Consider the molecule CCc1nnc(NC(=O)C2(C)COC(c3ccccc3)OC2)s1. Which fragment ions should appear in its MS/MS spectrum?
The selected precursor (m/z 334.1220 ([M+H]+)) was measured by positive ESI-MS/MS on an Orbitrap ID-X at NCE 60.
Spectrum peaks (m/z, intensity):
mass | INTENSITY
:-: | :-:
55.0540 | 2
56.0492 | 5
69.0331 | 7
84.9851 | 3
88.0211 | 2
113.0164 | 36
130.0429 | 4
142.0430 | 100
156.0221 | 36
170.0744 | 8
184.0901 | 12
